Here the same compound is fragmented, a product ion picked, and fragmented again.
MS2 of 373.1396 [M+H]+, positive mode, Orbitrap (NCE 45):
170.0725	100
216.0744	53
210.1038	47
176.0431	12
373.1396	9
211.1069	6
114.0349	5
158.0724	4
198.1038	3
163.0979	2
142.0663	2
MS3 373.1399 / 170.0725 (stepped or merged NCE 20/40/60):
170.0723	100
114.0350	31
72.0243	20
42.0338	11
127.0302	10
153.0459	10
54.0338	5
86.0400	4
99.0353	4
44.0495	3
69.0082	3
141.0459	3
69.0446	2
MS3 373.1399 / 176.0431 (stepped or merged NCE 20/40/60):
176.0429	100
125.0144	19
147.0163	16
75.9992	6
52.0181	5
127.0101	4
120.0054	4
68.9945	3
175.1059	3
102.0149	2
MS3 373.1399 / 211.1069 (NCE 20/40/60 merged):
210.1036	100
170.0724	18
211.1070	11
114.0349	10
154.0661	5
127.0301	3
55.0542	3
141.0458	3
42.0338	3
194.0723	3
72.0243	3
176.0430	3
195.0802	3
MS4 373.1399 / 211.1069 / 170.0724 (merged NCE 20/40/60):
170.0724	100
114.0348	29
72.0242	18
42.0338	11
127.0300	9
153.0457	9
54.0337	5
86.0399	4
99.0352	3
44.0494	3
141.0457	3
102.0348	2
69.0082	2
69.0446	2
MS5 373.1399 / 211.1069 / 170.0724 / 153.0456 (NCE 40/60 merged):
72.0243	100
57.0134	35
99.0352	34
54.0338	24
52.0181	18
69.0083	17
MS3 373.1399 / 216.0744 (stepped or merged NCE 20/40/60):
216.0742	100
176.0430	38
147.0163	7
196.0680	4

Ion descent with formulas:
C15H17F4N6O+, minus C8H8F3N3 gives C7H9FN3O+
C15H17F4N6O+, minus C9H12FN3O gives C6H5F3N3+
C15H17F4N6O+, minus C6H8FN3O gives C9H9F3N3+
What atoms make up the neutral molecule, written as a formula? C15H16F4N6O. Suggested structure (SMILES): Cc1nc(N(C)CC2CN(c3cc(C(F)(F)F)ncn3)C2)[nH]c(=O)c1F.
